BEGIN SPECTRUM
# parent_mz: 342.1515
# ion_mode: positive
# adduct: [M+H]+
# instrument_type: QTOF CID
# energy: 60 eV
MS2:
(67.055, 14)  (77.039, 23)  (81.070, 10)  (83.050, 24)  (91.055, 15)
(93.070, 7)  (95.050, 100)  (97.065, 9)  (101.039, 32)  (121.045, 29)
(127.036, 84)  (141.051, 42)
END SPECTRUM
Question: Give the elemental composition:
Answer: C17H21F2NO4
Question: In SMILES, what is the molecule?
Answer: O=C(CCc1ccc(F)cc1F)NCC(C(=O)O)C1CCOCC1
